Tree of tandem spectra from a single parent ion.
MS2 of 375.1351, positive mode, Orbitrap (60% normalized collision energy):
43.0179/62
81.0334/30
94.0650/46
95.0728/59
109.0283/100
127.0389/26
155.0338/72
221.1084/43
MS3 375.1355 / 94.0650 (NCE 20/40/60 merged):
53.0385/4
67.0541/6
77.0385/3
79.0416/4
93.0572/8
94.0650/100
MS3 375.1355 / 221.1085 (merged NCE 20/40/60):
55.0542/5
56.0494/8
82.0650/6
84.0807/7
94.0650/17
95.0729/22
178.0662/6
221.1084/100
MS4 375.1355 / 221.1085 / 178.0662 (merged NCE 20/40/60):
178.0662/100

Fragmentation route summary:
C19H20FN2O5+, minus C13H12FNO5 gives C6H8N+
C19H20FN2O5+, minus C7H6O4 gives C12H14FN2O+, minus C2H5N gives C10H9FNO+
Anyone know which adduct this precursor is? [M+H]+. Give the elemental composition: C19H19FN2O5. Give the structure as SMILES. O=c1cc(CO)oc(CN2CCC(c3noc4cc(F)ccc34)CC2)c1O.
